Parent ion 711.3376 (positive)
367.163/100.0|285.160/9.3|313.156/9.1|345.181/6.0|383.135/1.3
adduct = [2M+Na]+
formula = C19H24N2O4
fragments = 367.163 C19H24N2NaO4+, 285.160 C17H21N2O2+
smiles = O=C(CC1C(=O)Nc2ccccc21)NC1(C(=O)OC)CCCCCC1
instrument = Bruker timsTOF Pro 2
collision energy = 40 eV
ccs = 247.7
